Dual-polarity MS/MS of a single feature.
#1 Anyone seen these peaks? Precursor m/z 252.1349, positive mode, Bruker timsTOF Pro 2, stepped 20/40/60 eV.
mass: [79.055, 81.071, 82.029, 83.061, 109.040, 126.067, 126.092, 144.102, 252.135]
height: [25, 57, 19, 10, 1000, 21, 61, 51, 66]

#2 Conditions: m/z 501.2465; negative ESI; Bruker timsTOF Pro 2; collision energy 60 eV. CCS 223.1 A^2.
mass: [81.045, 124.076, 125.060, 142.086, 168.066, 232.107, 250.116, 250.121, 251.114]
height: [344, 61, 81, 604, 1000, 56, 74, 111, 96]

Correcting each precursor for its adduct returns 251.1276 from 252.1349 as [M+H]+; 251.1269 from 501.2465 as [2M-H]-.
{"formula": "C12H17N3O3", "fragments": "from the [2M-H]- precursor, 250.121 C12H16N3O3-; 168.066 C8H10NO3-; 142.086 C7H12NO2-; 125.060 C7H9O2-; 81.045 C4H5N2-", "smiles": "Cc1[nH]ncc1C(=O)NC1CCC(C(=O)O)CC1"}
